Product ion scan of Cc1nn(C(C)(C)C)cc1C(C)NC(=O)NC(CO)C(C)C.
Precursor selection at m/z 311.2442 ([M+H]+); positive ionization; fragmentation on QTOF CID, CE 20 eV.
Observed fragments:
mz;INTENSITY;label
83.061;39;C4H7N2+
104.107;28;C5H14NO+
109.076;87;C6H9N2+
139.123;100;C8H15N2+
147.113;20;C6H15N2O2+
165.139;54;C10H17N2+
173.129;61;C8H17N2O2+
255.182;19;C12H23N4O2+
311.246;3;C16H31N4O2+
